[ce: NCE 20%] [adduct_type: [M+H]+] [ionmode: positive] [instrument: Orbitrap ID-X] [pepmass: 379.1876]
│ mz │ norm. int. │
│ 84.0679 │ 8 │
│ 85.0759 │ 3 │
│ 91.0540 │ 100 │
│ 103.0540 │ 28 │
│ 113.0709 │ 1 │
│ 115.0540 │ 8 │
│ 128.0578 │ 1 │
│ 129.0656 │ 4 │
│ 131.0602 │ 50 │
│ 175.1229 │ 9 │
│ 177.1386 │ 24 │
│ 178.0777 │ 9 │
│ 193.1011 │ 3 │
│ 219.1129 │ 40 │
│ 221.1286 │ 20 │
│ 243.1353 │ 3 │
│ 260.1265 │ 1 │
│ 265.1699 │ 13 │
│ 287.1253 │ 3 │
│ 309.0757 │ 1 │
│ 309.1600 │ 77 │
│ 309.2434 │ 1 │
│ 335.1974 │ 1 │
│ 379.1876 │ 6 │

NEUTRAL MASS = 378.1804
PRECURSOR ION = C20H23N6O2+
DIAGNOSTIC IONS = 91.0540 = benzyl/tropylium
FORMULA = C20H22N6O2
SMILES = O=C(OCc1ccccc1)N1CCN(C(c2ccccc2)c2nn[nH]n2)CC1
